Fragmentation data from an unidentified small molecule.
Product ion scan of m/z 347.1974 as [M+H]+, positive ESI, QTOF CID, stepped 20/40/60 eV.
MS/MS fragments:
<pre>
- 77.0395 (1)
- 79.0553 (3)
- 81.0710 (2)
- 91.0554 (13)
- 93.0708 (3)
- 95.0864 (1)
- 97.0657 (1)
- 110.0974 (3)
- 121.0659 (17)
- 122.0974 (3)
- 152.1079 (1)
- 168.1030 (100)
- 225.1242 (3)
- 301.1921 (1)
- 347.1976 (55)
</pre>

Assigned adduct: [M+H]+. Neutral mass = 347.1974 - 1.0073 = 346.1901 Da.
Mass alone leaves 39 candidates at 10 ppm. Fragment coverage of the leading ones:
C16H27FN2O5 -0.8 ppm, 100%
C19H26N2O4 +2.5 ppm, 100%
C14H27ClN6O2 +5.0 ppm, 100%
C13H27N6O3P +5.5 ppm, 100%
Coverage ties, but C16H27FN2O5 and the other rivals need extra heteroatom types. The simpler C19H26N2O4 is right (+2.5 ppm; RDBE 8).
Annotated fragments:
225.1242 C11H17N2O3+, loss of C8H10O
168.1030 C9H14NO2+, loss of C10H13NO2
121.0659 C8H9O+, loss of C11H18N2O3
91.0554 C7H7+, loss of C12H20N2O4; benzyl/tropylium
Rough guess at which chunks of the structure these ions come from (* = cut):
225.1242 *N(C)C(=O)CN1CC2CCCC2(C(=O)O)C1
168.1030 *CN1CC2CCCC2(C(=O)O)C1
121.0659 *Cc1ccccc1OC
91.0554 *Cc1ccccc1*
Best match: C1CCC2(C(=O)O)CN(CC(=O)N(C)Cc3ccccc3OC)CC12 [C19H26N2O4]
